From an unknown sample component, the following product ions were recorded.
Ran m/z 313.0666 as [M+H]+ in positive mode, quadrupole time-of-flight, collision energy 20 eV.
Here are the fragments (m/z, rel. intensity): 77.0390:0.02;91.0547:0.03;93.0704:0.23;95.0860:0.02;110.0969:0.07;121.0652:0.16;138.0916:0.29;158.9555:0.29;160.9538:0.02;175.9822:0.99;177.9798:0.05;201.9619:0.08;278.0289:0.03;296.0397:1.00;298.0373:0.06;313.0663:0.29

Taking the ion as [M+H]+, the neutral mass is 313.0666 - 1.0073 = 312.0593 Da.
The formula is C12H17BrN4O (+2.4 ppm, RDBE 6).
Fragment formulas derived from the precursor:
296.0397 C12H15BrN3O+, loss of ammonia (H3N)
201.9619 C5H5BrN3O+, loss of C7H13N
175.9822 C4H7BrN3+, loss of C8H11NO
158.9555 C4H4BrN2+, loss of C8H14N2O
138.0916 C8H12NO+, loss of C4H6BrN3
121.0652 C8H9O+, loss of C4H9BrN4
93.0704 C7H9+, loss of C5H9BrN4O
Suggested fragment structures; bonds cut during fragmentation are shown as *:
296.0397 *C1CC2CC(C(=O)NCc3[nH]ncc3Br)CC12
201.9619 *C(=O)NCc1[nH]ncc1Br
175.9822 *NCc1[nH]ncc1Br
158.9555 *Cc1[nH]ncc1Br
Assigned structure NC1CC2CC(C(=O)NCc3[nH]ncc3Br)CC12; molecular formula C12H17BrN4O.
